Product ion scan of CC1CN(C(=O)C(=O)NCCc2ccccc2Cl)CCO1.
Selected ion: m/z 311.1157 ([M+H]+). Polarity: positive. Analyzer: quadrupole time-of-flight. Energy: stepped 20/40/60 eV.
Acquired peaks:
	m=253.075 h=999
	m=139.032 h=463
	m=311.116 h=394
	m=103.055 h=322
	m=102.092 h=254
	m=293.106 h=159
	m=77.039 h=114
	m=128.072 h=105
	m=84.081 h=99
	m=72.045 h=51
